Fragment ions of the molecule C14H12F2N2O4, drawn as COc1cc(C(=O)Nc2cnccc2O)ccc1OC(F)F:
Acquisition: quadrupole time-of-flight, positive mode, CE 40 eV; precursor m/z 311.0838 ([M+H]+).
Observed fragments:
77.0394 3
95.0297 4
95.0496 2 C6H7O+
110.0166 4
123.0443 9 C7H7O2+
151.0395 100 C8H7O3+
173.0411 6 C8H7F2O2+
184.0636 4 C11H8N2O+
201.0363 49 C9H7F2O3+
212.0584 10 C12H8N2O2+
230.0488 3 C12H7FN2O2+
258.0441 2
293.0738 5 C14H11F2N2O3+
